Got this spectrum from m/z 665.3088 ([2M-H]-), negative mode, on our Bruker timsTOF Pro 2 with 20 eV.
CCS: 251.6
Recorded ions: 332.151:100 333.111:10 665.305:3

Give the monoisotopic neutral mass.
333.1576
Give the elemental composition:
C18H23NO5
Q: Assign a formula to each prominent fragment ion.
332.151 C18H22NO5-
